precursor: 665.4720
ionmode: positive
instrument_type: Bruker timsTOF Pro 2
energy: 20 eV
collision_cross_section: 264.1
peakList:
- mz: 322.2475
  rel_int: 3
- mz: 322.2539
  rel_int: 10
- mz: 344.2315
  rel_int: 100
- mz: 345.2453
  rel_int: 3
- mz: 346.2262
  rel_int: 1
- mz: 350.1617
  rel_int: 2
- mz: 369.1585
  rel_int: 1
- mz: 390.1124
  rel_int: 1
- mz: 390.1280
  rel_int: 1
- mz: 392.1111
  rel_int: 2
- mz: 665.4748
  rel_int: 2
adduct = [2M+Na]+
formula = C18H31N3O2
fragments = 344.2315 C18H31N3NaO2+
